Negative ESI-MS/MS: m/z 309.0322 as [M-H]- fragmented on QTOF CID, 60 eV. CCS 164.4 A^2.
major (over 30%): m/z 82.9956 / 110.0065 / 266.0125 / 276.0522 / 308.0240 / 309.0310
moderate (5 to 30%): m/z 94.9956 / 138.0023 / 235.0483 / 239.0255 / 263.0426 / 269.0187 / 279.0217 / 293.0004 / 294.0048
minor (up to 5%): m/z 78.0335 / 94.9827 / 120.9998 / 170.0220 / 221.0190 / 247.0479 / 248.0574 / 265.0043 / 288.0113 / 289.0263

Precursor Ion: C14H8F3N2OS-
Fragments: 294.0048 C13H5F3N2OS-, 293.0004 C13H4F3N2OS-, 279.0217 C13H6F3N2S-, 269.0187 C14H6FN2OS-, 266.0125 C12H5F3N2S-
Formula: C14H9F3N2OS
Smiles: Cc1csc2nc(-c3cccc(C(F)(F)F)c3)[nH]c(=O)c12
